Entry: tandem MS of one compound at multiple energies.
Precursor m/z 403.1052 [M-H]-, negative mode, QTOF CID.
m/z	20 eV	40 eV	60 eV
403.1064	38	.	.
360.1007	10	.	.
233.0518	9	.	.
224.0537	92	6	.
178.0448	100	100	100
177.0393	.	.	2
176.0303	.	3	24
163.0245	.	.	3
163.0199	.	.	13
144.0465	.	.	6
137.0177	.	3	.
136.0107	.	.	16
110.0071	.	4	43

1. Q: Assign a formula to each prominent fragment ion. 360.1007 C18H16F2N3OS-; 178.0448 C8H8N3S-
2. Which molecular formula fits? C19H18F2N4O2S
3. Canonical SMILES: Cc1nc(N)c2c(C)c(C(=O)NC3CC3c3ccc(OC(F)F)cc3)sc2n1
